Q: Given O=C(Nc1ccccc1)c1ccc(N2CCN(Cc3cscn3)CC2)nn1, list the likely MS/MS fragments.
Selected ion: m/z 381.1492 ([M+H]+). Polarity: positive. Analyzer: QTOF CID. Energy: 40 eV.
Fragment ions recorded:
98.0066	32
120.0448	14
122.0717	12
133.0772	10
134.0844	28
139.0327	14
162.0819	23
176.0175	14
241.1090	100
260.0857	46
267.1244	19
288.0918	69
Ion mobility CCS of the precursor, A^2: 202.1
